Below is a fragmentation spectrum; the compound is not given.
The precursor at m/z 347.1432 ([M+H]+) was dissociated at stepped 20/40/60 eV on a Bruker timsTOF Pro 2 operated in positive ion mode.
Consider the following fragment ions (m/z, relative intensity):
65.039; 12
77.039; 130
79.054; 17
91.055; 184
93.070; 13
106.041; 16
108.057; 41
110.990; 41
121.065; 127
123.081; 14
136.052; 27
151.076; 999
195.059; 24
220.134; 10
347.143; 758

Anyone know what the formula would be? C18H22N2O3S. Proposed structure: COc1cc(CN2CCC(NC(=O)c3cccs3)C2)cc(OC)c1.
